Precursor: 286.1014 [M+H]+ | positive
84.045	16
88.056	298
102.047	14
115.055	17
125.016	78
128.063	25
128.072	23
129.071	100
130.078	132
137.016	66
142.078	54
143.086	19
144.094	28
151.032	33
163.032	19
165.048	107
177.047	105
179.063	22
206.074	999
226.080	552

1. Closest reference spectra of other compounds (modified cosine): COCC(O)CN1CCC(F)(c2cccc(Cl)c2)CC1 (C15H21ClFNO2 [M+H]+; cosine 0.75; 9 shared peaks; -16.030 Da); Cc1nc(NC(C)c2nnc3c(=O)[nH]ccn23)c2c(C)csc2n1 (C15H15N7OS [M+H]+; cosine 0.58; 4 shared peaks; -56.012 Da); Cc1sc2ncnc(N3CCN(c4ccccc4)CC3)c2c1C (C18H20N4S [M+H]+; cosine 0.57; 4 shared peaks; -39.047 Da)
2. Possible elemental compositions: C14H17ClFNO2 (+3.3 ppm), C17H16ClNO (+7.3 ppm), C8H12FN9S (+7.3 ppm); 31 CHNOPSFCl formulas within 10 ppm
3. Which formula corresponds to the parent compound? C14H17ClFNO2
4. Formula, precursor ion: C14H18ClFNO2+
5. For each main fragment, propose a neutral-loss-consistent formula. 226.080 C12H14ClFN+, 137.016 C8H6Cl+, 125.016 C7H6Cl+
6. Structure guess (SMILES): O=C(O)CCN1CCC(F)(c2cccc(Cl)c2)CC1
7. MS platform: Bruker timsTOF Pro 2
8. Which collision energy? 40 eV
9. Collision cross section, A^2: 166.2
